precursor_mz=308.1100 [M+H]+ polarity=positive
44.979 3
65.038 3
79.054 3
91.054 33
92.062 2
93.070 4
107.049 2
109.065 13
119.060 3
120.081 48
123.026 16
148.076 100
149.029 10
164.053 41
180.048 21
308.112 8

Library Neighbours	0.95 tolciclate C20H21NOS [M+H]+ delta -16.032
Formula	C19H17NOS
Class	Benzenoids / Naphthalenes
Name	tolnaftate
Smiles	c1(C)cccc(N(C)C(=S)Oc2ccc3ccccc3c2)c1
Instrument	Orbitrap ID-X
Collision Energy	stepped or merged NCE 15/20/60
